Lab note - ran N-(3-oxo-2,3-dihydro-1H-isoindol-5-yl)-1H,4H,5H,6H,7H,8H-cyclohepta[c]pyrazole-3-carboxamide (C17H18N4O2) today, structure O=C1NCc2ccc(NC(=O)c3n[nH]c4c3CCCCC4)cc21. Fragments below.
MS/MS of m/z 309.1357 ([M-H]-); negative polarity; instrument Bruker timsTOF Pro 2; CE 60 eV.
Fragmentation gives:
79.030=0.03 [C4H3N2-]
92.051=0.03 [C6H6N-]
94.055=0.07 [C5H6N2-]
104.049=0.04 [C7H6N-]
117.048=0.02 [C7H5N2-]
118.030=0.36 [C7H4NO-]
133.076=0.17 [C8H9N2-]
135.093=1.00 [C8H11N2-]
143.025=0.04 [C8H3N2O-]
147.057=0.20 [C8H7N2O-]
173.035=0.11 [C9H5N2O2-]
